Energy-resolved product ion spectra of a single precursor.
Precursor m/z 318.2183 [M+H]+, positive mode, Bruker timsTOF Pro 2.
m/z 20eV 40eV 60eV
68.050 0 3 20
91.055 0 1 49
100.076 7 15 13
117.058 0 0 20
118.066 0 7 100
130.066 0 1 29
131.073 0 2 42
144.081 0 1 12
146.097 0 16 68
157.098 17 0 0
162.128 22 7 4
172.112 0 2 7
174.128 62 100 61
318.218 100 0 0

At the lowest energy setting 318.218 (C18H28N3O2+) is the base peak; at the highest, 118.066 (C8H8N+) is.
1. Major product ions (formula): 174.128 C12H16N+; 162.128 C11H16N+; 157.098 C7H13N2O2+; 146.097 C10H12N+; 144.081 C10H10N+; 131.073 C9H9N+; 130.066 C9H8N+; 118.066 C8H8N+
2. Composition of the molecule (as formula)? C18H27N3O2
3. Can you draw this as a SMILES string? COC1CNC(C(=O)NCc2ccccc2N2CCCCC2)C1
